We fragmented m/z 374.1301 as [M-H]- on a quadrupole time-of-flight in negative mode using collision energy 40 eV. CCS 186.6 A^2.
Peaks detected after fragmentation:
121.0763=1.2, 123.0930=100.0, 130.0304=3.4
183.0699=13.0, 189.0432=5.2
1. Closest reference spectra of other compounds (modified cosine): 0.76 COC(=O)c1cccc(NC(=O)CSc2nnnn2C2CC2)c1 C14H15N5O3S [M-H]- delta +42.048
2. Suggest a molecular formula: C17H21N5O3S
3. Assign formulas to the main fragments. 183.0699 C7H11N4S-; 130.0304 C8H4NO-
4. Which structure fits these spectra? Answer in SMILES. COC(=O)c1cccc(NC(=O)CSc2nnnn2C2CCCCC2)c1
